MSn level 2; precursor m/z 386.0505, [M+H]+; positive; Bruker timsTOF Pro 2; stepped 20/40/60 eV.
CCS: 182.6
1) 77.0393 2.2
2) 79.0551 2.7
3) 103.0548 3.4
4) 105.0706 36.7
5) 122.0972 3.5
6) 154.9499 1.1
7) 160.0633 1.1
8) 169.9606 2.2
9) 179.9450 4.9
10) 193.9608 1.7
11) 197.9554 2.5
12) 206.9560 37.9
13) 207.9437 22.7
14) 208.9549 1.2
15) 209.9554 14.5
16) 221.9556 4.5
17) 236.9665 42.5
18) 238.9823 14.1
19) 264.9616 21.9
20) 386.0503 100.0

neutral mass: 385.0426
formula: C18H16BrN3O2
precursor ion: C18H17BrN3O2+
fragments: 264.9616 C10H6BrN2O2+; 238.9823 C9H8BrN2O+; 236.9665 C9H6BrN2O+; 221.9556 C9H5BrNO+; 206.9560 C8H4BrN2+; 122.0972 C8H12N+; 105.0706 C8H9+; 103.0548 C8H7+
diagnostic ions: 77.0393 = phenyl
smiles: O=C(Cc1nc2ccc(Br)cc2c(=O)[nH]1)NCCc1ccccc1
